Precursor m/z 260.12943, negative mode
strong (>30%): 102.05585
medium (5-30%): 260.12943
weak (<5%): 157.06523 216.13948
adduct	[M-H]-
neutral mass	261.1365
candidate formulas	C15H19NO3 (+0.8 ppm), C13H21F2NS (+1.6 ppm), C8H19N7OS (-1.8 ppm), C12H20FNO4 (-3.6 ppm), C10H20ClN5O (+4.1 ppm); 6 CHNOPSFCl formulas within 5 ppm
formula	C15H19NO3
fragments	102.05585 C4H8NO2-
groups	carboxylic acid, amide, benzene ring
smiles	CCN(CC(=O)O)C(=O)Cc1ccc2c(c1)CCC2
instrument	Orbitrap ID-X
collision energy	stepped or merged NCE 15/20/60
